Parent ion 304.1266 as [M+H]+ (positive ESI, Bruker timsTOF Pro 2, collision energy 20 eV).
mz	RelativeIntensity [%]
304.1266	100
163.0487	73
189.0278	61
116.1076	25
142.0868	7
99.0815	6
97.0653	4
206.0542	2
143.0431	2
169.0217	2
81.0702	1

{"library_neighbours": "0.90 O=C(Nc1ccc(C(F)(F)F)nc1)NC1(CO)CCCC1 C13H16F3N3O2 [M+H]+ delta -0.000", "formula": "C13H16F3N3O2", "smiles": "CC1(CNC(=O)Nc2ccc(C(F)(F)F)nc2)CCOC1", "name": "3-[(3-methyloxolan-3-yl)methyl]-1-[6-(trifluoromethyl)pyridin-3-yl]urea"}
